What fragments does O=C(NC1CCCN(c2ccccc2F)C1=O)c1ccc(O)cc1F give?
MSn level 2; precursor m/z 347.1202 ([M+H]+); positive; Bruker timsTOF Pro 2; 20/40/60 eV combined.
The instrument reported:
>30%:
139.0194 [C7H4FO2+] 164.0876 209.1092 347.1206 [C18H17F2N2O3+]
5-30%:
70.0651 [C4H8N+] 83.0291 [C5H4F+] 111.0243 [C6H4FO+] 122.0402 [C7H5FN+] 124.0558 [C7H7FN+] 191.0984 [C11H12FN2+] 192.0875 329.1100 [C18H15F2N2O2+]
